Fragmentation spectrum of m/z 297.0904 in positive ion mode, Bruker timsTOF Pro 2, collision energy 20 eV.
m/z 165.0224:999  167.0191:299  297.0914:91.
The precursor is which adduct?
[M+H]+
If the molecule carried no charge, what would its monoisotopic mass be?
296.0829
Which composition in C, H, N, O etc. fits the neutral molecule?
C16H13ClN4
Exercise: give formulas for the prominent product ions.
165.0224 C8H6ClN2+
Substructure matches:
secondary amine, nitrile, benzene ring, pyridine, imidazole, aryl chloride
Resolved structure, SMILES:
N#Cc1ccc(CNCc2cn3cc(Cl)ccc3n2)cc1
